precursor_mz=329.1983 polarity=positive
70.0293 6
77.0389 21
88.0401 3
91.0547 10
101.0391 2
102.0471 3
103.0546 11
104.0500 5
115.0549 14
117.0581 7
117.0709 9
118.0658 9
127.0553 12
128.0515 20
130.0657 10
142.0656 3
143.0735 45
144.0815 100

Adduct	[M+H]+
Neutral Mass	328.1899
Formula	C18H24N4O2
Fragments	88.0401 C3H6NO2+, 77.0389 C6H5+, 70.0293 C3H4NO+
Rdbe	9
Name	2-(5-methyl-1-phenyl-1H-1,2,3-triazol-4-yl)-1-[2-(propan-2-yl)morpholin-4-yl]ethan-1-one
Smiles	Cc1c(CC(=O)N2CCOC(C(C)C)C2)nnn1-c1ccccc1
Instrument	Bruker timsTOF Pro 2
Collision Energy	60 eV
Ccs	186.2
